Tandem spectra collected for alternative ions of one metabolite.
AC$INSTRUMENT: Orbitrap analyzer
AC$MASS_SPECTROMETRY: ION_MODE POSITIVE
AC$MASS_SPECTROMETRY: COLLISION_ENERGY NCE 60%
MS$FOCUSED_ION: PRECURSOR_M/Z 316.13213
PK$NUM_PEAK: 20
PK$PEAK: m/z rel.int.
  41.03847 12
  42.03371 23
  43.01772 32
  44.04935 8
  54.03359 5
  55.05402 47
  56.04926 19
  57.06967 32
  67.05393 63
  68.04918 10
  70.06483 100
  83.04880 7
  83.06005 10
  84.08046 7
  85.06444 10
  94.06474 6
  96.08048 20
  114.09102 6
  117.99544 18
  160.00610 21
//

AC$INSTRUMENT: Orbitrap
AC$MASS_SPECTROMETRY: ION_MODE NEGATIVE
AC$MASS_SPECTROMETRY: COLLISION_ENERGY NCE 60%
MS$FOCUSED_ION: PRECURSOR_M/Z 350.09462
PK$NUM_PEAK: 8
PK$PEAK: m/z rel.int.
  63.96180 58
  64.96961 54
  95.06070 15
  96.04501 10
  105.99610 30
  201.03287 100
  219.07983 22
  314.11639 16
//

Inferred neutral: 315.1249 from 316.13213 as [M+H]+, 315.1252 from 350.09462 as [M+Cl]-
{"formula": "C13H21N3O4S", "fragments": "from the [M+H]+ precursor, 70.06483 C4H8N+; 67.05393 C5H7+; 57.06967 C4H9+; 55.05402 C4H7+; 43.01772 C2H3O+", "smiles": "C1C(NS(=O)(=O)c2c(C)noc2C)CN1C1CCOCC1"}
